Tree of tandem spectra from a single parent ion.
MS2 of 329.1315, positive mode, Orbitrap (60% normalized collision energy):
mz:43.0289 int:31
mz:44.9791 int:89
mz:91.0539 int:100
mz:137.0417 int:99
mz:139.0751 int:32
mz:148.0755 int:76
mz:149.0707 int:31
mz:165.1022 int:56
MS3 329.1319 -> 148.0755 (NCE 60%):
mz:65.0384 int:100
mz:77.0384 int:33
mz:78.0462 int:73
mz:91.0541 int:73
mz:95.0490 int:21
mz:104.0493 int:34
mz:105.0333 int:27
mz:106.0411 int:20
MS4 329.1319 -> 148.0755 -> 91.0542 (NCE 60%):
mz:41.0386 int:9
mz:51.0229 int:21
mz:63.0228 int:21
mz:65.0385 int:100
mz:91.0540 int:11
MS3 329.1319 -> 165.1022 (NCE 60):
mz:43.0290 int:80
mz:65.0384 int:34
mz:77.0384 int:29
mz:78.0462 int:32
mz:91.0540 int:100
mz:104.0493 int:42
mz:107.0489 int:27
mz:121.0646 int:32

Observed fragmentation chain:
C18H21N2O2S+ -(C9H11NOS)-> C9H10NO+ -(C2H3NO)-> C7H7+
C18H21N2O2S+ -(C9H8OS)-> C9H13N2O+
Question: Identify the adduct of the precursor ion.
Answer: [M+H]+
Question: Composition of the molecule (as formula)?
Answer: C18H20N2O2S
Question: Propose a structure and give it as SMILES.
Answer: COc1cc(C=NNC(=O)CSc2ccccc2C)ccc1C
